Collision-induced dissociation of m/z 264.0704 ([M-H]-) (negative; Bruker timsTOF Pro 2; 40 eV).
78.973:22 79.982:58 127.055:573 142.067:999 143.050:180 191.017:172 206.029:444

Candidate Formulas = C11H9F2N5O (+0.6 ppm), C7H14F3NO6 (+1.3 ppm), C13H15NO3S (+1.6 ppm), C10H14ClF2N3O (-6.3 ppm), C5H11F4N5O3 (-8.0 ppm); 21 CHNOPSFCl formulas within 10 ppm
Formula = C13H15NO3S
Precursor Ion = C13H14NO3S-
Fragments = 206.029 C10H8NO2S-; 191.017 C10H7O2S-; 127.055 C10H7-; 79.982 H2NO2S-
Rdbe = 7
Smiles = CC(O)CNS(=O)(=O)c1ccc2ccccc2c1
